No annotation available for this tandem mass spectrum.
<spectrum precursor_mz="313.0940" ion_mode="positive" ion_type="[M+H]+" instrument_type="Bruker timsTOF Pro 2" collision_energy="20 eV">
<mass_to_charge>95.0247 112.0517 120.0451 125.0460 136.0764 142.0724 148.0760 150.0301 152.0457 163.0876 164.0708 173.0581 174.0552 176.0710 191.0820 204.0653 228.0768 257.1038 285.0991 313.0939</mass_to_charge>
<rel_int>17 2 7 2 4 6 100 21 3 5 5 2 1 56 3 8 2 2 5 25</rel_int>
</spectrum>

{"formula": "C15H12N4O4", "name": "2-methyl-4-{[3-(1,3-oxazol-4-yl)-1,2,4-oxadiazol-5-yl]methyl}-3,4-dihydro-2H-1,4-benzoxazin-3-one", "smiles": "CC1Oc2ccccc2N(Cc2nc(-c3cocn3)no2)C1=O"}
